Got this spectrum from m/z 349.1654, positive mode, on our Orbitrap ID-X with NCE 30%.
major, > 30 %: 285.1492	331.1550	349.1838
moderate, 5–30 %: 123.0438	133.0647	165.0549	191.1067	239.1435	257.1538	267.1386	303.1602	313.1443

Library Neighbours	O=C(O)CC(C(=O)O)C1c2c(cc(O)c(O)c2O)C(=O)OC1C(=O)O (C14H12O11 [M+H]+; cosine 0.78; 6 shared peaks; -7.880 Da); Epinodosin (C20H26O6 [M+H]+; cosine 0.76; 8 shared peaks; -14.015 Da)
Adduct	[M+H]+
Formula	C19H24O6
Precursor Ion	C19H25O6+
Fragments	331.1550 C19H23O5+, 313.1443 C19H21O4+, 303.1602 C18H23O4+, 285.1492 C18H21O3+, 267.1386 C18H19O2+, 257.1538 C17H21O2+, 239.1435 C17H19O+, 123.0438 C7H7O2+
Neutral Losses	H2O (water) to 331.1550; H4O2 (two waters) to 313.1443; CH2O2 (formic acid (or H2O + CO)) to 303.1602
Class	Steroid lactones
Np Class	Terpenoids; Triterpenoids; Quassinoids
Groups	lactone, ketone, alcohol
Name	Eurycomalactone
Smiles	CC1=CC(=O)C(O)C2(C)C1CC(=O)C1(C)C3C(=O)OC(C3C)C(O)C12
Main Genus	Eurycoma
